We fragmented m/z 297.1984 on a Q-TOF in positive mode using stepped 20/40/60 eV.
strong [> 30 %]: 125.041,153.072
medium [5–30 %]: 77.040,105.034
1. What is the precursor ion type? [M+H]+
2. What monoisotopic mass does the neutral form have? 296.1900
3. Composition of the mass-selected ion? C16H26FN2O2+
4. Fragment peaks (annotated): 153.072 C9H10FO+, 125.041 C7H6FO+
5. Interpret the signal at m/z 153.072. C9H10FO+
6. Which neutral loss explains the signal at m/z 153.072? C7H16N2O
7. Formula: C16H25FN2O2
8. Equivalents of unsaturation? 5
9. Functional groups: amide, secondary amine, benzene ring, aryl fluoride
10. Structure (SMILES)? CCOc1ccc(CNC(CC(C)C)C(=O)NC)cc1F
11. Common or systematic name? (2S)-2-{[(4-ethoxy-3-fluorophenyl)methyl]amino}-N,4-dimethylpentanamide
